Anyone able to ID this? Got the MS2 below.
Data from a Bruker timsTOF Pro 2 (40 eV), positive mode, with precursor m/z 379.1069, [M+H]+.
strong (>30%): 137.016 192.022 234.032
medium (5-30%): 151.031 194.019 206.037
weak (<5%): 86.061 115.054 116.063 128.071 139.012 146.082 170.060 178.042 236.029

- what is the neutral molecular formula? C18H19ClN2O5
- What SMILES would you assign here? O=C(O)CC1CN(C(=O)CCc2ncc(-c3ccccc3Cl)o2)CCO1
